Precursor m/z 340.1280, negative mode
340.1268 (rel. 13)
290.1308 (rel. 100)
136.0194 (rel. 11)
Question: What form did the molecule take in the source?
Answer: [M-H]-
Question: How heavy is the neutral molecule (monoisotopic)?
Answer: 341.1351
Question: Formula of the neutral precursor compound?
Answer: C16H18F3N3O2
Question: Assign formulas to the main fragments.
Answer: 290.1308 C15H17FN3O2-
Question: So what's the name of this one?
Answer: 1-(butan-2-yl)-N-[2-(difluoromethoxy)-4-fluorophenyl]-5-methyl-1H-pyrazole-3-carboxamide
Question: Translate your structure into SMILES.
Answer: CCC(C)n1nc(C(=O)Nc2ccc(F)cc2OC(F)F)cc1C
Question: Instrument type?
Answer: Bruker timsTOF Pro 2
Question: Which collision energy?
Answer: 20 eV
Question: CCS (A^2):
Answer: 180.0
